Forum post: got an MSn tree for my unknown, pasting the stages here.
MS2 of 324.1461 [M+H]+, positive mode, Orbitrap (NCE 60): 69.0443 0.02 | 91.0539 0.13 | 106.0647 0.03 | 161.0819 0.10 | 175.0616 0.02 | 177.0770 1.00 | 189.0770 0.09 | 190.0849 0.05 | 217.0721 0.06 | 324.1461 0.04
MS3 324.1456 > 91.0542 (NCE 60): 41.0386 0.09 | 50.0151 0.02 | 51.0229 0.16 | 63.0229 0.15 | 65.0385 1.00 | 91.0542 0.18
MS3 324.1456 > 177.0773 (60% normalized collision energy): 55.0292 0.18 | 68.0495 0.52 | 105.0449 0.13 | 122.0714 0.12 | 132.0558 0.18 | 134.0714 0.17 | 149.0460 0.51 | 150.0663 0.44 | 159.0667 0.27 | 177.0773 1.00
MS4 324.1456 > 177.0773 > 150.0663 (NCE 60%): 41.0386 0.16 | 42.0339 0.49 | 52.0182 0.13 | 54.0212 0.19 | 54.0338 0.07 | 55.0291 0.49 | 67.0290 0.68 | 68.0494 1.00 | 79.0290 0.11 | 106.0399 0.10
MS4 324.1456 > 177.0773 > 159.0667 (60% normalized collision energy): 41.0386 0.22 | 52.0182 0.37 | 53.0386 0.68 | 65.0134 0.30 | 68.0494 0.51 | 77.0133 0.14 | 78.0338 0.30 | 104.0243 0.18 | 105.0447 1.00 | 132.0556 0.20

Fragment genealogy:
C17H18N5O2+ -(C10H11N5O2)-> C7H7+
C17H18N5O2+ -(C9H9NO)-> C8H9N4O+ -(CHN)-> C7H8N3O+
C17H18N5O2+ -(C9H9NO)-> C8H9N4O+ -(H2O)-> C8H7N4+
{"formula": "C17H17N5O2", "smiles": "O=C(Cn1cnc2nc3n(c2c1=O)CCC3)NCc1ccccc1"}
